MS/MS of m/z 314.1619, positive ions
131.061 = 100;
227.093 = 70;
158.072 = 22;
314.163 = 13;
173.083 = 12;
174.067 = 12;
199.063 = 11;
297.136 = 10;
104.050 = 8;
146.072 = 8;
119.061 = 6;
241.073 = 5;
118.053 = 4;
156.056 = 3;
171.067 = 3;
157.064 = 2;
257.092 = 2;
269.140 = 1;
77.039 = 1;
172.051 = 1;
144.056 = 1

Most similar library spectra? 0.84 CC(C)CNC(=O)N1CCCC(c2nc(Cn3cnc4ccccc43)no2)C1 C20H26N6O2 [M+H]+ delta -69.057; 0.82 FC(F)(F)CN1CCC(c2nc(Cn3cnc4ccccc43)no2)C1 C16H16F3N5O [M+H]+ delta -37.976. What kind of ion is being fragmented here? [M+H]+. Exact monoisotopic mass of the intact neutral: 313.1539. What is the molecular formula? C16H19N5O2. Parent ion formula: C16H20N5O2+. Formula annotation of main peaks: 227.093 C12H11N4O+, 173.083 C9H9N4+, 131.061 C8H7N2+. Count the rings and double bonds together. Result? 10. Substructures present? amide, benzene ring, imidazole. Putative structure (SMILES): CC(C)CC(C(N)=O)c1nc(Cn2cnc3ccccc32)no1. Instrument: Bruker timsTOF Pro 2. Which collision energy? 40 eV. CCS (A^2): 176.1.
